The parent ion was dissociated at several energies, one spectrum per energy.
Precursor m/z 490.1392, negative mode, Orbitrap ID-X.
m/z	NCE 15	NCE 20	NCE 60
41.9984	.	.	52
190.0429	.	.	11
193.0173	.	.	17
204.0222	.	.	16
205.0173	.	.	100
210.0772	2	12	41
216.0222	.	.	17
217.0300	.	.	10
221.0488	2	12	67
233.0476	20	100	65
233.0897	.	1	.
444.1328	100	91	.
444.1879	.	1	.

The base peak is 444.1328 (C22H23ClN3O5-) when the collision energy is low and 205.0173 (C10H6ClN2O-) when it is high.
Q: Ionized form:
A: [M+HCOO]-
Q: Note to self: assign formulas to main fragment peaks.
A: 444.1328 C22H23ClN3O5-, 233.0476 C12H10ClN2O-, 221.0488 C11H10ClN2O-, 216.0222 C12H7ClNO-, 210.0772 C10H12NO4-, 205.0173 C10H6ClN2O-, 204.0222 C11H7ClNO-, 193.0173 C9H6ClN2O-
Q: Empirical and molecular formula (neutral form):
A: C22H24ClN3O5
Q: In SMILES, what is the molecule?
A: COc1cc(C(=O)N2CCC3(CC2)NC(=O)c2ccc(Cl)cc2N3)cc(OC)c1OC
Q: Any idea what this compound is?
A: 7'-CHLORO-1-(3,4,5-TRIMETHOXYBENZOYL)-3',4'-DIHYDRO-1'H-SPIRO[PIPERIDINE-4,2'-QUINAZOLIN]-4'-ONE
